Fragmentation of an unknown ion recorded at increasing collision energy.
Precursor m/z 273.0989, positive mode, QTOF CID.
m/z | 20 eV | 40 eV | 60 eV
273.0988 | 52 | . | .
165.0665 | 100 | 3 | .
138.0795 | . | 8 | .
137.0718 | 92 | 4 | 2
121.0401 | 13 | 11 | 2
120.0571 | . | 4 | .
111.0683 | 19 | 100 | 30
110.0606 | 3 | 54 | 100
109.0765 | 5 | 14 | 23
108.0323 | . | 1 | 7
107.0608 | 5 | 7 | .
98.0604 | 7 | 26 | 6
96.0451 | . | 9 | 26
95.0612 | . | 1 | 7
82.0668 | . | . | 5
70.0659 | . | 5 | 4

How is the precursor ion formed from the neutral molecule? [M+H]+. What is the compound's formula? C13H12N4O3. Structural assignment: Cc1ncn(Cc2nc(-c3ccco3)no2)c(=O)c1C. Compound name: 3-{[3-(furan-2-yl)-1,2,4-oxadiazol-5-yl]methyl}-5,6-dimethyl-3,4-dihydropyrimidin-4-one.
